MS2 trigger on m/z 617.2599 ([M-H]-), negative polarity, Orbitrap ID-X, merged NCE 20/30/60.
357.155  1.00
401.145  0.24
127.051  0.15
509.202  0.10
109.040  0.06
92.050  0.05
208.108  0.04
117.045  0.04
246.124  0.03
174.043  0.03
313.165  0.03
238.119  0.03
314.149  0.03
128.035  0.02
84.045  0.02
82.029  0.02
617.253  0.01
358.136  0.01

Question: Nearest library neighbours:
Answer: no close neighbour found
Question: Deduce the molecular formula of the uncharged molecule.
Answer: C33H38N4O8
Question: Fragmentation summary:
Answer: 509.202 C26H29N4O7-; 401.145 C19H21N4O6-; 127.051 C5H7N2O2-
Question: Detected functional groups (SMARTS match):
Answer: carboxylic acid; amide; carbamate; benzene ring
Question: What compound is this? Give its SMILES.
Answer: O=C(CCC(NC(=O)OCc1ccccc1)C(=O)O)NCCCCC(NC(=O)OCc1ccccc1)C(=O)Nc1ccccc1
